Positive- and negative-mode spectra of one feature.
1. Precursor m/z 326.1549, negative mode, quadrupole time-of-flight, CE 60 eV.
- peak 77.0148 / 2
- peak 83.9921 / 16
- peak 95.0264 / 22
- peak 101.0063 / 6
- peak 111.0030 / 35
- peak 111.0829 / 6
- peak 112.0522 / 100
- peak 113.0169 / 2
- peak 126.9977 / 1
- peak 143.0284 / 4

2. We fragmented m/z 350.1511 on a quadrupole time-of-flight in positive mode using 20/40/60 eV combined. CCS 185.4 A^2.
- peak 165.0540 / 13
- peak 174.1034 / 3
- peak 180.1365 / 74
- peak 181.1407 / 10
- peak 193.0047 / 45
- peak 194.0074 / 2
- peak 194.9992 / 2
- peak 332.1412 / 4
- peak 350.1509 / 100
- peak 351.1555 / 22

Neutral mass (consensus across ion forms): 327.1622 from 326.1549 as [M-H]-, 327.1619 from 350.1511 as [M+Na]+
From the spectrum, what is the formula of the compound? C15H25N3O3S. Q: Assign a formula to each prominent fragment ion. from the [M-H]- precursor, 143.0284 C5H7N2OS-, 111.0829 C7H11O-, 111.0030 C4H3N2S-, 95.0264 C4H3N2O-, 83.9921 C3H2NS-. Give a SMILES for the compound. COCc1csc(NC(=O)N(C)CC2(O)CCCCCC2)n1.
